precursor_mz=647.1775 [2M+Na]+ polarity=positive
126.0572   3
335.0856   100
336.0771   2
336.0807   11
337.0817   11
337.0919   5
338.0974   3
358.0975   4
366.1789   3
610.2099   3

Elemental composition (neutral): C14H17FN2O3S
Compute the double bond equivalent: 7
Structure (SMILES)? CC1(CO)CCCC1NS(=O)(=O)c1cccc(F)c1C#N
Which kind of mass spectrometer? Bruker timsTOF Pro 2
CE: 20 eV
